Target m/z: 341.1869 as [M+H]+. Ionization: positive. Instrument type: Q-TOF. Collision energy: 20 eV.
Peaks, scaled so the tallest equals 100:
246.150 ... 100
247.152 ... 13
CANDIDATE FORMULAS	C10H25FN8O2S (-2.6 ppm), C20H24N2O3 (+2.7 ppm), C17H25F5O (-8.6 ppm), C17H26ClFN4 (-9.9 ppm); 42 CHNOPSFCl formulas within 10 ppm
FORMULA	C20H24N2O3
FRAGMENTS	246.150 C15H20NO2+
RDBE	10
SMILES	COC1CC(COc2cccnc2)N(C(=O)CCc2ccccc2)C1
